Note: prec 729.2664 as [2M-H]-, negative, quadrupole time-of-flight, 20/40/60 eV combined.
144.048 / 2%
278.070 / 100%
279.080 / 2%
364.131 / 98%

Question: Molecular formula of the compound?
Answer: C20H19N3O4
Question: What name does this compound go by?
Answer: N-{4-[(dimethylcarbamoyl)methoxy]phenyl}-1-oxo-1,2-dihydroisoquinoline-3-carboxamide
Question: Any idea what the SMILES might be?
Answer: c1cccc2c(=O)[nH]c(C(=O)Nc3ccc(OCC(=O)N(C)C)cc3)cc12
